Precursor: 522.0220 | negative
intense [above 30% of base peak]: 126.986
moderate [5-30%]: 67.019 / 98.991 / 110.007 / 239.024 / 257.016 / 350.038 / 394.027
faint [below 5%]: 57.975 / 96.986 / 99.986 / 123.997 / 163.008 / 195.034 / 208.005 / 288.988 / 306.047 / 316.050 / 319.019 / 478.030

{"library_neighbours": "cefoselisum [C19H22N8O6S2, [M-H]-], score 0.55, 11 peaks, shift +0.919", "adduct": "[M-H]-", "neutral_mass": "523.0290", "formula": "C19H17N5O7S3", "fragments": "126.986 C5H3O2S-, 110.007 C5H4NS-, 98.991 C4H3OS-, 67.019 C4H3O-, 57.975 CNS-", "smiles": "CON=C(C(=O)NC1C(=O)N2C(C(=O)O)=C(CSC(=O)c3ccco3)CSC12)c1csc(N)n1", "name": "Ceftiofur", "instrument": "Orbitrap ID-X", "collision_energy": "merged NCE 15/20/60"}
